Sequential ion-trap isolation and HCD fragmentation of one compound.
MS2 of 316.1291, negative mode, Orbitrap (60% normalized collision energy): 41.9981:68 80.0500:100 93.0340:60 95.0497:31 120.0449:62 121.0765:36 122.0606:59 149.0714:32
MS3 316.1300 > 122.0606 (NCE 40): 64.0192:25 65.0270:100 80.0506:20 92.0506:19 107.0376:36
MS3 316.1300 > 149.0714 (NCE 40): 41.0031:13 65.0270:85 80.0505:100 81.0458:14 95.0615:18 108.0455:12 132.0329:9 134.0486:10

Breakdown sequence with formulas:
C16H18N3O4- -(C9H10N2O3)-> C7H8NO-
C16H18N3O4- -(C8H9NO3)-> C8H9N2O-
Adduct	[M-H]-
Formula	C16H19N3O4
Smiles	Cc1nn(C)cc1CCC(=O)N1CCc2occc2C1C(=O)O
